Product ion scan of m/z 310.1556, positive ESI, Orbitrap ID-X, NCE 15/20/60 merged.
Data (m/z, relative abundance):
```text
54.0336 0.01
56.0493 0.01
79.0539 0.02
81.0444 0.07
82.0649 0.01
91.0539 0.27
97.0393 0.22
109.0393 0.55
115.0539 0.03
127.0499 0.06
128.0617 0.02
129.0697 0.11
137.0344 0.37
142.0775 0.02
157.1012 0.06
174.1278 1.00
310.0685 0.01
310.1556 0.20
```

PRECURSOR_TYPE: [M+H]+
Best-fit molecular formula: C18H19N3O2
Which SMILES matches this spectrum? O=C(Cn1ncccc1=O)N1CC2(CC(c3ccccc3)C2)C1
